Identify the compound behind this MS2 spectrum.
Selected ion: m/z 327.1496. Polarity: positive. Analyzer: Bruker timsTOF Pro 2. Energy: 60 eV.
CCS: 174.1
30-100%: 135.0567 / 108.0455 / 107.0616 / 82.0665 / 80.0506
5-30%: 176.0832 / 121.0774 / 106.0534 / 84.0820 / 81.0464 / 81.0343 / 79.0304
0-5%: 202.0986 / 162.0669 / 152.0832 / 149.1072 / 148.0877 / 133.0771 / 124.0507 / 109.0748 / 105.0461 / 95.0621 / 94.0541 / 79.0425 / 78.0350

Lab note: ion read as [M+H]+, so M = 327.1496 - 1.0073 = 326.1423 Da.
Elemental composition C14H22N4O3S (+3.3 ppm, RDBE 6), picked from 42 formulas within 10 ppm.
Can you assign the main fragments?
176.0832 C9H10N3O+, loss of C5H13NO2S
135.0567 C7H7N2O+, loss of C7H16N2O2S
108.0455 C6H6NO+, loss of C8H17N3O2S
107.0616 C6H7N2+, loss of C8H16N2O3S
84.0820 C5H10N+, loss of C9H13N3O3S; tetrahydropyridinium (piperidine type)
82.0665 C5H8N+, loss of C9H15N3O3S
80.0506 C5H6N+, loss of C9H17N3O3S
Conclusion: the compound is CCc1ncncc1C(=O)NC1CCN(S(=O)(=O)CC)CC1, formula C14H22N4O3S.
